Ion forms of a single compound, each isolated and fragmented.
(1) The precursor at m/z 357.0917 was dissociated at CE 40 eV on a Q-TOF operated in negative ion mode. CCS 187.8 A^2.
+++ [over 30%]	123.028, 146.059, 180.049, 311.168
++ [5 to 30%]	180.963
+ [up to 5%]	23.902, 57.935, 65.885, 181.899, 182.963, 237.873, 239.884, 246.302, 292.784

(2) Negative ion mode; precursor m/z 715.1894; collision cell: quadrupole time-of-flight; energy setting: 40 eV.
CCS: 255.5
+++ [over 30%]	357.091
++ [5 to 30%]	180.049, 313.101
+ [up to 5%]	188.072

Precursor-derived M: 358.0990 from 357.0917 as [M-H]-, 358.0983 from 715.1894 as [2M-H]-.
Question: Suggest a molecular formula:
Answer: C18H18N2O4S
Question: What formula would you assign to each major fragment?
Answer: from the [M-H]- precursor, 180.049 C9H10NOS-; 123.028 C7H7S-
Question: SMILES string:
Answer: CN1C(=O)CC(C(=O)NCc2cccc(C(=O)O)c2)C1c1cccs1
